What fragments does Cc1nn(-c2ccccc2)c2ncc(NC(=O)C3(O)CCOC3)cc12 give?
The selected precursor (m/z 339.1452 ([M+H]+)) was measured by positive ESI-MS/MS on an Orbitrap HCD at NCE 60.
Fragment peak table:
234.0664 (100), 251.0928 (34), 210.0664 (9), 208.0871 (7), 167.0605 (5), 168.0684 (3), 225.1137 (3), 140.0496 (2)
